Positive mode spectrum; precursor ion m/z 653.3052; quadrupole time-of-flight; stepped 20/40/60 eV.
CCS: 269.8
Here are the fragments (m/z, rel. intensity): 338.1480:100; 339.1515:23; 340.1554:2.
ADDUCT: [2M+Na]+
FORMULA: C17H21N3O3
FRAGMENTS: 338.1480 C17H21N3NaO3+
RDBE: 9
